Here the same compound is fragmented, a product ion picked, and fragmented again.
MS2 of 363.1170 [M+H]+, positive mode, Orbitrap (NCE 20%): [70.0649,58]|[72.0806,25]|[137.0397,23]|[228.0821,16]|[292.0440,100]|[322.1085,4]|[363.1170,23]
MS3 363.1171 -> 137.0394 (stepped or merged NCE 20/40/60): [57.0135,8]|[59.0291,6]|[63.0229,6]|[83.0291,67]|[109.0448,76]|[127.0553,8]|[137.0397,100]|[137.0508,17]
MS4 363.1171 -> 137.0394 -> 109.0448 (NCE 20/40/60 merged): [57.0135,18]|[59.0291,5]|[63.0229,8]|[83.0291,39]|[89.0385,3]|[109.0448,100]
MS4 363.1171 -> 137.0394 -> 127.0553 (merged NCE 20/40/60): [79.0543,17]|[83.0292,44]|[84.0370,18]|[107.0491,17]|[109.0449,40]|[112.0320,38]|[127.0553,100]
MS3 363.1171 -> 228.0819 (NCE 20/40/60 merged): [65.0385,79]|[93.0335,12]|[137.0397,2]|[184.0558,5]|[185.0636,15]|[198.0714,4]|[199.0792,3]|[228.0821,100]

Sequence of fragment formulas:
C18H20FN2O3S+ -(C10H14N2O2S)-> C8H6FO+ -(CO)-> C7H6F+
C18H20FN2O3S+ -(C4H9NO2S)-> C14H11FNO+
Which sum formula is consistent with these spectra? C18H19FN2O3S. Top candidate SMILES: Cc1cc(C(=O)Nc2ccc(S(=O)(=O)N3CCCC3)cc2)ccc1F.
